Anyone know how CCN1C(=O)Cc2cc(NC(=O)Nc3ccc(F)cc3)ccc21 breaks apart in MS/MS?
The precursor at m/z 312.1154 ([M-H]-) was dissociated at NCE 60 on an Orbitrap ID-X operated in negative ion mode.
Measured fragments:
<Mz>110.0405 146.0477 147.0557 172.0270 173.0347 175.0867 201.0659</Mz>
<intensity>38 100 3 4 21 18 8</intensity>
<annotation>"C6H5FN-" "C8H6N2O-" "C8H7N2O-" "C9H4N2O2-" "C9H5N2O2-" "C10H11N2O-" "C11H9N2O2-"</annotation>
